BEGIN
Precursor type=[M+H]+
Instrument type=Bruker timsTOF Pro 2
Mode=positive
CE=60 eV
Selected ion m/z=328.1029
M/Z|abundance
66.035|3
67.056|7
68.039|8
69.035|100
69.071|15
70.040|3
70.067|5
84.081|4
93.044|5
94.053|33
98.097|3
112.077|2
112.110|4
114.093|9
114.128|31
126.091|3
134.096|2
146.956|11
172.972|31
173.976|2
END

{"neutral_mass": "327.0946", "formula": "C14H22BrN3O", "smiles": "CCN(CCC1CC1)C(=O)CC(C)n1cc(Br)cn1"}
